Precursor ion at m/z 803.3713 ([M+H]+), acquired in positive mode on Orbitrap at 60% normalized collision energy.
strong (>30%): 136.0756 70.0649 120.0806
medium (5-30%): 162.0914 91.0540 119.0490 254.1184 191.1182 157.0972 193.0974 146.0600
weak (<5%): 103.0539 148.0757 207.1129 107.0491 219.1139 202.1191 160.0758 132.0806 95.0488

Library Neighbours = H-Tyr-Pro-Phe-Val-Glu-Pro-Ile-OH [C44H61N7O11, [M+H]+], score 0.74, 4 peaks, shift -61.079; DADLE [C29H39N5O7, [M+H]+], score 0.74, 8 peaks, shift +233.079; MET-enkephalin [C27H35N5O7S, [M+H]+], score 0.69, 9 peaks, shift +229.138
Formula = C40H50N8O10
Precursor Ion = C40H51N8O10+
Rdbe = 20
Smiles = CC(NC(=O)C(N)Cc1ccc(O)cc1)C(=O)NC(Cc1ccccc1)C(=O)NCC(=O)NC(Cc1ccc(O)cc1)C(=O)N1CCCC1C(=O)NC(CO)C(N)=O
Name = Dermorphin
Reported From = Agalychnis callidryas
